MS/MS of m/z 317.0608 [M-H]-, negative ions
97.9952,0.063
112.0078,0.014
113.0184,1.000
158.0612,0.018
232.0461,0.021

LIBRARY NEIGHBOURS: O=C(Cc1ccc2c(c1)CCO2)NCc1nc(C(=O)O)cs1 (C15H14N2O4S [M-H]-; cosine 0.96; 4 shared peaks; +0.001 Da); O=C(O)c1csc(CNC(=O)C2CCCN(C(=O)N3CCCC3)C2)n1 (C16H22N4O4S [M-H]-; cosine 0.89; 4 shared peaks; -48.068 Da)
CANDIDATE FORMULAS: C15H20ClFS2 (+0.6 ppm), C7H16ClFN6O3S (+1.1 ppm), C15H14N2O4S (+2.0 ppm), C11H20ClFO5S (-7.3 ppm); 77 CHNOPSFCl formulas within 10 ppm
FORMULA: C15H14N2O4S
SMILES: O=C(O)c1csc(CNC(=O)C2CCOc3ccccc32)n1
INSTRUMENT: Bruker timsTOF Pro 2
COLLISION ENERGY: 40 eV
CCS: 175.5
